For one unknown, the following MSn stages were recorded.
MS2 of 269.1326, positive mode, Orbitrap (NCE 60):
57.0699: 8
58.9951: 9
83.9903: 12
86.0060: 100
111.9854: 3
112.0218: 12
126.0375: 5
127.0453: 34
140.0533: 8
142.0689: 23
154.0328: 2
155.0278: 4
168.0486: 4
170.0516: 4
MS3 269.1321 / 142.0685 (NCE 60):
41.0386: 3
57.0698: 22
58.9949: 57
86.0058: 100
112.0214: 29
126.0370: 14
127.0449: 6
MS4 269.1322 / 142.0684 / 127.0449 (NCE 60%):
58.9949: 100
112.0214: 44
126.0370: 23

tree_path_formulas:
C13H21N2O2S+, minus C6H9NO2 gives C7H12NS+, minus CH3 gives C6H9NS+
Question: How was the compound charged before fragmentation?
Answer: [M+H]+
Question: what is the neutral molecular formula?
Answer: C13H20N2O2S
Question: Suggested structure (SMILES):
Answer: CC(C)(C)c1ncc(C(=O)NCC2CCCO2)s1
